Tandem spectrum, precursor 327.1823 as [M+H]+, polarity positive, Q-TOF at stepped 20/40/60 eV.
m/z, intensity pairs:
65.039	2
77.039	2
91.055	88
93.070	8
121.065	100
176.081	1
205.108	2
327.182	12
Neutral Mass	326.1743
Precursor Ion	C18H23N4O2+
Fragments	121.065 C8H9O+; 93.070 C7H9+; 91.055 C7H7+
Diagnostic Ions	91.055 = benzyl/tropylium
Formula	C18H22N4O2
Rdbe	10
Groups	amide, methoxy, aniline nitrogen, benzene ring, pyrrolidine
Smiles	COc1ccccc1CN(C)C(=O)c1ccc(N2CCCC2)nn1
Name	N-[(2-methoxyphenyl)methyl]-N-methyl-6-(pyrrolidin-1-yl)pyridazine-3-carboxamide
